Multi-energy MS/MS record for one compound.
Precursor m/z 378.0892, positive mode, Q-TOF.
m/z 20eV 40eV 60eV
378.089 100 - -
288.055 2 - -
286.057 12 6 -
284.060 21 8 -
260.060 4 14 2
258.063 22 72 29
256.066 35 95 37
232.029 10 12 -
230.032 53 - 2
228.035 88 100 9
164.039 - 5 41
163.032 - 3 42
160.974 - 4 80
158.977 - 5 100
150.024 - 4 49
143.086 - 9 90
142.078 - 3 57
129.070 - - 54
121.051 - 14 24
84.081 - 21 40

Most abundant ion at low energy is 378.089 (C17H18Cl2N5O+); at high energy it is 158.977 (C7H5Cl2+).
Question: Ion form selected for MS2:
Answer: [M+H]+
Question: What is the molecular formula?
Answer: C17H17Cl2N5O
Question: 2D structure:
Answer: CC(C(=O)N1CCC(c2c(Cl)cccc2Cl)CC1)n1cnc(C#N)n1
Question: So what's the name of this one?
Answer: 1-{1-[4-(2,6-dichlorophenyl)piperidin-1-yl]-1-oxopropan-2-yl}-1H-1,2,4-triazole-3-carbonitrile
